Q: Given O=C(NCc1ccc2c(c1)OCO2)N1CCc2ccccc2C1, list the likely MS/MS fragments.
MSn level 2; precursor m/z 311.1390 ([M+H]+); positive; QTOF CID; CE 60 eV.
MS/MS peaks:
{77.039, 62}; {79.055, 15}; {105.034, 25}; {115.055, 23}; {116.052, 8}; {135.045, 100}; {142.066, 40}
Collision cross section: 175.4
